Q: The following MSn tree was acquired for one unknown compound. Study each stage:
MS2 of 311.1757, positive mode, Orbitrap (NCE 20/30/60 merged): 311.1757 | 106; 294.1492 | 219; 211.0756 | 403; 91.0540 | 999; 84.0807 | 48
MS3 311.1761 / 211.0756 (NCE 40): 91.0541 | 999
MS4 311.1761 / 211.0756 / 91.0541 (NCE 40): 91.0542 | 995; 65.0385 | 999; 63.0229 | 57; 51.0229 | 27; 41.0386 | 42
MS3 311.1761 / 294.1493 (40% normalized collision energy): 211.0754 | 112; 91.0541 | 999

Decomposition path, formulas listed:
C19H23N2O2+, minus C5H12N2 gives C14H11O2+, minus C7H4O2 gives C7H7+
C19H23N2O2+, minus H3N gives C19H20NO2+
adduct: [M+H]+
formula: C19H22N2O2
smiles: NC1(CNC(=O)c2ccc(OCc3ccccc3)cc2)CCC1
